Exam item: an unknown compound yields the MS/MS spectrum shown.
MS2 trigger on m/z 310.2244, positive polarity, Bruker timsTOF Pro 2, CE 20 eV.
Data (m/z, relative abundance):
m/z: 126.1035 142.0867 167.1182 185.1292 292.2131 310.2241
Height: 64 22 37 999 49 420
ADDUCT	[M+H]+
FORMULA	C15H27N5O2
SMILES	CCCn1c(C)nnc1CN1CCCC(O)(CC(=O)NC)C1
